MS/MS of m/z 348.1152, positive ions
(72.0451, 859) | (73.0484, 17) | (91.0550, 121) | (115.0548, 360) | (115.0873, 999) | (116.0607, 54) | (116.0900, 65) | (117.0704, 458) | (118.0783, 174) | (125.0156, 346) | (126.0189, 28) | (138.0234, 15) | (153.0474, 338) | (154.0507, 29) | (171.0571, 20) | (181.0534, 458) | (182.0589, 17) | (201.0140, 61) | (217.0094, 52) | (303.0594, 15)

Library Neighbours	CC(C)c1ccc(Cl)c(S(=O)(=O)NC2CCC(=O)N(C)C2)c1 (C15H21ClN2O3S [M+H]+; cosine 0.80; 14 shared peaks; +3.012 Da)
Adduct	[M+H]+
Formula	C14H22ClN3O3S
Fragments	125.0156 C7H6Cl+, 117.0704 C9H9+, 115.0873 C5H11N2O+, 115.0548 C9H7+, 72.0451 C3H6NO+
Rdbe	5
Smiles	CC(C)c1ccc(Cl)c(S(=O)(=O)NCCNC(=O)N(C)C)c1
Name	1-{2-[2-chloro-5-(propan-2-yl)benzenesulfonamido]ethyl}-3,3-dimethylurea
Instrument	Bruker timsTOF Pro 2
Collision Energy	40 eV
Ccs	181.8
